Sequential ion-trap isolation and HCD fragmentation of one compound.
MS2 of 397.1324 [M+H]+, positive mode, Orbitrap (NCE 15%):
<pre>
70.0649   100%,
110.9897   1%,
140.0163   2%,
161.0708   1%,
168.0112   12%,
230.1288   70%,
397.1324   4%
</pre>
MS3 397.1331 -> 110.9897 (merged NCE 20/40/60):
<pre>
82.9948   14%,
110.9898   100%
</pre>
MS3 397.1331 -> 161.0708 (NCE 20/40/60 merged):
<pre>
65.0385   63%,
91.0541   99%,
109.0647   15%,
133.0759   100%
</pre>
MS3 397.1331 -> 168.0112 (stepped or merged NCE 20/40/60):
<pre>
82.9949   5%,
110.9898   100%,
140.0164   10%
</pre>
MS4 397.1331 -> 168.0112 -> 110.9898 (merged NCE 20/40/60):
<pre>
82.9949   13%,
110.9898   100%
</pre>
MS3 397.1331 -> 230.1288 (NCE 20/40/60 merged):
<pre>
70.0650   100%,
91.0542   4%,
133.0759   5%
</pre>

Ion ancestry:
C20H21N4O3S+ -(C15H18N4O2)-> C5H3OS+
C20H21N4O3S+ -(C11H12N2O2S)-> C9H9N2O+
C20H21N4O3S+ -(C13H15N3O)-> C7H6NO2S+ -(C2H3NO)-> C5H3OS+
C20H21N4O3S+ -(C7H5NO2S)-> C13H16N3O+
Q: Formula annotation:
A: C20H20N4O3S
Q: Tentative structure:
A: Cc1cccc(-c2noc(C3CCCN3C(=O)CNC(=O)c3cccs3)n2)c1
Q: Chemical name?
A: N-(2-{2-[3-(3-METHYLPHENYL)-1,2,4-OXADIAZOL-5-YL]PYRROLIDIN-1-YL}-2-OXOETHYL)THIOPHENE-2-CARBOXAMIDE
